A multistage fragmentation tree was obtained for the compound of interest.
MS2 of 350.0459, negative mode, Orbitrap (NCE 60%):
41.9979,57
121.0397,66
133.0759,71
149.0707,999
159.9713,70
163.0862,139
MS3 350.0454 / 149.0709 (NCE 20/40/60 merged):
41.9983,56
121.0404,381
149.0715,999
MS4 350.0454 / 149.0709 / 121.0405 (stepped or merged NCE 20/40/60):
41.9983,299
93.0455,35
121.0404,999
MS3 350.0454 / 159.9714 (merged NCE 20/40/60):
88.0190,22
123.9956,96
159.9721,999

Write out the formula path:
C16H14Cl2N3O2-, minus C8H5Cl2NO gives C8H9N2O-, minus C2H4 gives C6H5N2O-
C16H14Cl2N3O2-, minus C10H10N2O2 gives C6H4Cl2N-
Which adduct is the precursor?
[M-H]-
What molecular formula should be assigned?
C16H15Cl2N3O2
Identify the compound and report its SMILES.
O=C(Cn1cnc2c(c1=O)CCCC2)Nc1ccc(Cl)c(Cl)c1
What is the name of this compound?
N-(3,4-dichlorophenyl)-2-(4-oxo-3,4,5,6,7,8-hexahydroquinazolin-3-yl)acetamide
